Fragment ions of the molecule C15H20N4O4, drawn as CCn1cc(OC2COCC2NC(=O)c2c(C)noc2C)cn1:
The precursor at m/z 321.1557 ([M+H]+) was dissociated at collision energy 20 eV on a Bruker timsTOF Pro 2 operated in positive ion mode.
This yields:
**Intense [> 30 %]** 124.0397 [C6H6NO2+] / 181.0975 [C9H13N2O2+] / 321.1561 [C15H21N4O4+]
**Moderate [5–30 %]** 82.0295 [C4H4NO+] / 163.0871 [C9H11N2O+] / 303.1461 [C15H19N4O3+]
**Faint [≤ 5 %]** 141.0664 [C6H9N2O2+] / 153.0661 [C7H9N2O2+] / 180.1139 [C9H14N3O+] / 193.0985 [C10H13N2O2+] / 277.1299 [C13H17N4O3+]
